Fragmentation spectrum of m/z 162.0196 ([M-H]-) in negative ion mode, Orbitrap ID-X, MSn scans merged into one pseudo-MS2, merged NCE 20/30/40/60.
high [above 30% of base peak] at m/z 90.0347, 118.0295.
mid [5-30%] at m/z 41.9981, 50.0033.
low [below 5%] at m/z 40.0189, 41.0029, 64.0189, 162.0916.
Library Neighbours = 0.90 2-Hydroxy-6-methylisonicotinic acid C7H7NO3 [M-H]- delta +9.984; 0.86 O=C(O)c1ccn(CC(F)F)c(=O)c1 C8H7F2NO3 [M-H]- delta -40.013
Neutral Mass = 163.0269
Candidate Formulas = C8H5NO3 (-0.4 ppm), C6H7F2NS (+0.9 ppm)
Formula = C8H5NO3
Precursor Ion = C8H4NO3-
Smiles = O=C(O)c1onc2ccccc12
